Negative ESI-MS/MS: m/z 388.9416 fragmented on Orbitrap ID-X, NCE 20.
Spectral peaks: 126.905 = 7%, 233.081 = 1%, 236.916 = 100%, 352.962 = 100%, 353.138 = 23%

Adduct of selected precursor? [M+Cl]-. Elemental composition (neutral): C9H11IN2O5. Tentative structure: c1(I)cn(C2CC(O)C(CO)O2)c(=O)[nH]c1=O. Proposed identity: idoxuridine.
